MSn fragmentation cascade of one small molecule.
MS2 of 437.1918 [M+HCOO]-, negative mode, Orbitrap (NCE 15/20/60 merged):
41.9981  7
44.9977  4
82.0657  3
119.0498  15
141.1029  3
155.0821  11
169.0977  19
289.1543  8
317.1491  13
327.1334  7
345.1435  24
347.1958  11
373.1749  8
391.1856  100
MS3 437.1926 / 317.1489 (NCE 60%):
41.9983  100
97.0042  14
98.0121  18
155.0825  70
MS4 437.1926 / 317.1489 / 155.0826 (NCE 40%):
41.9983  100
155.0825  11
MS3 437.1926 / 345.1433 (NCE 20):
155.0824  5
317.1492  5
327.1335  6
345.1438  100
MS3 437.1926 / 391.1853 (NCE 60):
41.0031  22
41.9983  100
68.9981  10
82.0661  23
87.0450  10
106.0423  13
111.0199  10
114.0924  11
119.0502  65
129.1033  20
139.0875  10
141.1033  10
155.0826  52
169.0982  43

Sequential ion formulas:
C21H29N2O8-, minus C4H8O4 gives C17H21N2O4-, minus C10H10O2 gives C7H11N2O2-
C21H29N2O8-, minus CH2O2 gives C20H27N2O6-
1. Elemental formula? C20H28N2O6
2. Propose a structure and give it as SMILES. CCOC(=O)C1OC1C(=O)NC(CC(C)C)C(=O)NCCc1ccc(O)cc1
3. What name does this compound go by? JPM-OEt
